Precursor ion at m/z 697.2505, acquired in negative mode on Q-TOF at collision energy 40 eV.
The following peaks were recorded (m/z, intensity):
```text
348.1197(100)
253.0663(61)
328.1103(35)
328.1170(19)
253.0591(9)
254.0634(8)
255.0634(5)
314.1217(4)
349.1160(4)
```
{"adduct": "[2M-H]-", "formula": "C14H21F2N3O3S", "precursor_ion": "C28H41F4N6O6S2-", "groups": "sulfonamide; urea; benzene ring", "smiles": "c1cc(C)cc(S(=O)(=O)NCCNC(=O)N(C)CC(F)F)c1C", "name": "3-(2,2-difluoroethyl)-1-[2-(2,5-dimethylbenzenesulfonamido)ethyl]-3-methylurea"}
